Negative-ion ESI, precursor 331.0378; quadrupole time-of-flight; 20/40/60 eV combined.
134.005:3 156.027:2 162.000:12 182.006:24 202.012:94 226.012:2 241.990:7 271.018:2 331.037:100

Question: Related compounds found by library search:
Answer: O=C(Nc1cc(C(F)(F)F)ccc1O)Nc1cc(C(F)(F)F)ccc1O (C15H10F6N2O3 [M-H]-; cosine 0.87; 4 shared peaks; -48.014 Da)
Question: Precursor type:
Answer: [M-H]-
Question: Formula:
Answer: C13H11F3N2O3S
Question: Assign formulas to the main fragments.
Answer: 202.012 C8H3F3NO2-; 182.006 C8H2F2NO2-; 162.000 C8HFNO2-; 134.005 C7HFNO-
Question: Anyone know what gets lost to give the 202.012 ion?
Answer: C5H7NOS
Question: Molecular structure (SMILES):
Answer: COCc1nc(C(=O)Nc2cc(C(F)(F)F)ccc2O)cs1
